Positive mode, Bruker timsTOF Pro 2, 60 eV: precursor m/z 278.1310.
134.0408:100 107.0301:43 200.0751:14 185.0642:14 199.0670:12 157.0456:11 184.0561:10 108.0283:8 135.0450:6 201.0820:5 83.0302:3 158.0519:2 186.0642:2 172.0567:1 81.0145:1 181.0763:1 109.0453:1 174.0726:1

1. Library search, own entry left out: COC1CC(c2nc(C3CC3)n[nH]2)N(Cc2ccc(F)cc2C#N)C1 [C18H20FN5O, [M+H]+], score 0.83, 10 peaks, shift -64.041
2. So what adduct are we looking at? [M+H]+
3. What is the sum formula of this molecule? C14H16FN3O2
4. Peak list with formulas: 200.0751 C12H9FN2+; 134.0408 C8H5FN+; 107.0301 C7H4F+
5. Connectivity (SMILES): COC1CC(C(N)=O)N(Cc2cc(F)ccc2C#N)C1
